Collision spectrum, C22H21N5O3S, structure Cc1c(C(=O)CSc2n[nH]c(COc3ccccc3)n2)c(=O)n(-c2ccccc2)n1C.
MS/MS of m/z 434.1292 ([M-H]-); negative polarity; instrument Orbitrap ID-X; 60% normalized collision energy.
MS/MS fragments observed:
93.0340  100 [C6H5O-]; 57.9751  25; 306.0448  5 [C15H8N5OS-]; 172.0636  4; 126.0125  3 [C4H4N3S-]; 218.0386  3 [C10H8N3OS-]
